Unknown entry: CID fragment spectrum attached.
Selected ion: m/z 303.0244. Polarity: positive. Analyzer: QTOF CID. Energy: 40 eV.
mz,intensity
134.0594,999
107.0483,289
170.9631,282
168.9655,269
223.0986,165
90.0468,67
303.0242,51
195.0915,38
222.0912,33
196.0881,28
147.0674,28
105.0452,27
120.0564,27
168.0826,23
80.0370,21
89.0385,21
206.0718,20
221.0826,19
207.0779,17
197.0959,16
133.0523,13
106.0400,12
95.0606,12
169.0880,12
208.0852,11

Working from [M+H]+: M = 303.0244 - 1.0073 = 302.0171 Da.
Allowing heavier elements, C13H11BrN4 fits at +1.4 ppm (RDBE 10).
Going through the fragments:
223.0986 C13H11N4+, loss of hydrogen bromide (BrH)
222.0912 C13H10N4+, loss of BrH2
168.9655 C7H6Br+, loss of C6H6N4
134.0594 C6H6N4+, loss of C7H6Br
90.0468 C7H6+, loss of C6H6BrN4
Possible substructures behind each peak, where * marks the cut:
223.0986 *c1ccccc1CNc1cnc2[nH]ncc2c1
222.0912 *c1ccccc1CNc1cnc2[nH]ncc2c1
168.9655 *Cc1ccccc1Br
134.0594 *Nc1cnc2[nH]ncc2c1
The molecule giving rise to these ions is c1ccc(Br)c(CNc2cnc3[nH]ncc3c2)c1 (C13H11BrN4).
